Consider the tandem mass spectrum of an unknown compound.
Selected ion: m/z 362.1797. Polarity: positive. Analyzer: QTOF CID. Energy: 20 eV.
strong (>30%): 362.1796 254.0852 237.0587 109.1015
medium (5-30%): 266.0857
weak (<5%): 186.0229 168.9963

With [M+H]+ as the ion type, we get M = 362.1797 - 1.0073 = 361.1724.
Taking C20H27NO3S from the 52 candidates at 10 ppm (+3.5 ppm error, RDBE 8).
Breaking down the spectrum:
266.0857 C13H16NO3S+, loss of C7H12
254.0852 C12H16NO3S+, loss of C8H12
237.0587 C12H13O3S+, loss of C8H15N
186.0229 C7H8NO3S+, loss of C13H20
109.1015 C8H13+, loss of C12H15NO3S
Structure: O=C(NCC1(C2CC2)CCC1)c1ccc(S(=O)(=O)C2CCCC2)cc1 (C20H27NO3S).
